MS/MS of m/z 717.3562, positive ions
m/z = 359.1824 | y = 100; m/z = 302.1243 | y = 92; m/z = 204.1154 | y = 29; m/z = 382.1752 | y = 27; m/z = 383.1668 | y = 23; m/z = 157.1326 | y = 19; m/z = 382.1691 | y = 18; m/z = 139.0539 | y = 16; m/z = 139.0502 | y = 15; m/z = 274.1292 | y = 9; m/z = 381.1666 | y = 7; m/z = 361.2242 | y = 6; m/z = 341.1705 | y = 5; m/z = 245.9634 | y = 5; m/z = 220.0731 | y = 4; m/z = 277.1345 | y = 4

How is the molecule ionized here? [2M+H]+
Which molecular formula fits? C17H22N6O3
Determine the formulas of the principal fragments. 359.1824 C17H23N6O3+, 302.1243 C14H16N5O3+, 139.0502 C6H7N2O2+
Structure, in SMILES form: COc1cc(C(=O)NC2CC(=O)N(C3CC3)C2c2ccnn2C)nn1C
Instrument: Bruker timsTOF Pro 2
Which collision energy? stepped 20/40/60 eV
CCS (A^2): 272.6
